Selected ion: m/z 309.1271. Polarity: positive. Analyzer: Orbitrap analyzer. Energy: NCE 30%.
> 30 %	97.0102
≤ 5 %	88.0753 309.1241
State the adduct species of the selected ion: [M+H]+. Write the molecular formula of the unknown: C15H20N2O3S. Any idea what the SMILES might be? COCCN(Cc1ccsc1)C(=O)Cc1c(C)noc1C.
